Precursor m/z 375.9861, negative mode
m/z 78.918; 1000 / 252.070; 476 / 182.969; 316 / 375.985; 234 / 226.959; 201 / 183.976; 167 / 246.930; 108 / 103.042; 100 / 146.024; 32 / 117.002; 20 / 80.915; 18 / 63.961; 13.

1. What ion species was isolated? [M-H]-
2. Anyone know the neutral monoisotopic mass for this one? 376.9933
3. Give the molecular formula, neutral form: C13H16BrNO5S
4. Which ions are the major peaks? 252.070 C12H14NO3S-; 183.976 C7H7BrN-; 182.969 C7H6BrN-; 146.024 C8H4NO2-; 78.918 Br-
5. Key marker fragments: 78.918 = bromide
6. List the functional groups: carboxylic acid, aniline nitrogen, sulfonamide, benzene ring, aryl bromide
7. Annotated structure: Cc1c(Br)cc(NS(=O)(=O)CC2CCCO2)cc1C(=O)O
8. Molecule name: 3-bromo-2-methyl-5-[(oxolan-2-yl)methanesulfonamido]benzoic acid
9. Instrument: Bruker timsTOF Pro 2
10. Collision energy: 40 eV
11. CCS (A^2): 175.8
